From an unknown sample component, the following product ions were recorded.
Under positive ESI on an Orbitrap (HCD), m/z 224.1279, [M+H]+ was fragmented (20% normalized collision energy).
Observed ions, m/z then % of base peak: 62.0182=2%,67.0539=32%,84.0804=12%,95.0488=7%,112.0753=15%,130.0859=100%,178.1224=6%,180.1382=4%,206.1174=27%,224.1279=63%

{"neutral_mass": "223.1208", "precursor_ion": "C12H18NO3+", "formula": "C12H17NO3", "rdbe": "5", "groups": "carboxylic acid; amide; piperidine", "smiles": "C(=O)(O)C1CCCN(C(=O)C2CC=CC2)C1"}
